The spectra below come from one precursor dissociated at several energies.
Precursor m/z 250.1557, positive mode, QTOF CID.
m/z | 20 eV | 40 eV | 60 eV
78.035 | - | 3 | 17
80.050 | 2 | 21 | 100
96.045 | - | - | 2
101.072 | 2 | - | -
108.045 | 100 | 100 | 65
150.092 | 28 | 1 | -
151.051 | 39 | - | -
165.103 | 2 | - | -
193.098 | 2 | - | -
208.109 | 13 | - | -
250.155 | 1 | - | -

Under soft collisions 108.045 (C6H6NO+) leads; under hard collisions 80.050 (C5H6N+) leads.
Note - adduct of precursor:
[M+H]+
What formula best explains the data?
C13H19N3O2
Identify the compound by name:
N-{[2-(propan-2-yloxy)pyridin-3-yl]methyl}azetidine-1-carboxamide
Elucidated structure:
CC(C)Oc1ncccc1CNC(=O)N1CCC1
